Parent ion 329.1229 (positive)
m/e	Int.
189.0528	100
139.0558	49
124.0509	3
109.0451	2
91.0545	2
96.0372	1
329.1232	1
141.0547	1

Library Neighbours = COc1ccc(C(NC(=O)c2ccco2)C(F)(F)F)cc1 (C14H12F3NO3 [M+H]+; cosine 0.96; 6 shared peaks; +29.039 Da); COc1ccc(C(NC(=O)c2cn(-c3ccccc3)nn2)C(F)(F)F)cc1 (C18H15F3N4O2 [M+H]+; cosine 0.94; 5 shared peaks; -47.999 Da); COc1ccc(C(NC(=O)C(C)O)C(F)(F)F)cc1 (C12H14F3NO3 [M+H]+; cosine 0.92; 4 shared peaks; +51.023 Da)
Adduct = [M+H]+
Neutral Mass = 328.1147
Formula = C14H15F3N4O2
Fragments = 189.0528 C9H8F3O+
Groups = methoxy, urea, benzene ring, pyrazole, trifluoromethyl
Smiles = COc1ccc(C(NC(=O)Nc2ccn(C)n2)C(F)(F)F)cc1
Instrument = Bruker timsTOF Pro 2
Collision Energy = 20/40/60 eV combined
Ccs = 174.4
